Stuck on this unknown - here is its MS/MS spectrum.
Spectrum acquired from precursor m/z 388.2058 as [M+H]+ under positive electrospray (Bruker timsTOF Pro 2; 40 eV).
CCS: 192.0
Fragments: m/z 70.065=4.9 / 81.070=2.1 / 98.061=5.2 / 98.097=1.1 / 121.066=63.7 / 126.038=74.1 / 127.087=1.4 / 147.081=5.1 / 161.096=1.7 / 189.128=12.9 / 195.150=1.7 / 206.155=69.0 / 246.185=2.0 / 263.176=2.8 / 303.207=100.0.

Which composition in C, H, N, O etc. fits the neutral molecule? C21H29N3O2S. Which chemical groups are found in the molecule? amide, methoxy, secondary amine, benzene ring, thiazole. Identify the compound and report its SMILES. c1cc(C2CCCCCN2C(=O)CNC(C)(C)c2nccs2)ccc1OC.
